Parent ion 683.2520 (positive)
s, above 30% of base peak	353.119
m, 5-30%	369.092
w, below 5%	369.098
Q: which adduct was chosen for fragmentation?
[2M+Na]+
MolecularFormula:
C14H17F3N4O2
MS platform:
Bruker timsTOF Pro 2
Collision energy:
stepped 20/40/60 eV
CCS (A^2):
233.9
